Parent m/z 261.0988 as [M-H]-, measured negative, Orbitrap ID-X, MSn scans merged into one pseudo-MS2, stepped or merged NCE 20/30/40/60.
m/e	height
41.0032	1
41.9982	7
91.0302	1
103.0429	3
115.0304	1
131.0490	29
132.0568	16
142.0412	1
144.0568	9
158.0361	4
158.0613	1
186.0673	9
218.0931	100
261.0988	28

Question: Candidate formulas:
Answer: C9H18ClF3N2O (+0.4 ppm), C7H15ClN8O (+1.3 ppm), C12H14N4O3 (-2.0 ppm), C7H14F4N4O2 (+3.0 ppm); 9 CHNOPSFCl formulas within 5 ppm
Question: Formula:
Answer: C12H14N4O3
Question: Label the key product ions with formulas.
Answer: 218.0931 C11H12N3O2-, 186.0673 C10H8N3O-, 158.0361 C8H4N3O-, 144.0568 C8H6N3-, 132.0568 C7H6N3-, 131.0490 C7H5N3-, 41.9982 CNO-
Question: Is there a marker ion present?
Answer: 41.9982 = cyanate
Question: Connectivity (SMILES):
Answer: COCCC(=O)Nc1ccc2[nH]nc(C(N)=O)c2c1
